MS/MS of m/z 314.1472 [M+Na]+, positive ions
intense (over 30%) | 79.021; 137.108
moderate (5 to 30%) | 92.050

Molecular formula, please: C15H21N3O3. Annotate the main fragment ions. 137.108 C8H13N2+, 92.050 C6H6N+. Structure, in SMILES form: CC(=O)N(CC1CCCN1C(=O)Cc1ccon1)C1CC1. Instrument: Orbitrap ID-X. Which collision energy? NCE 60.
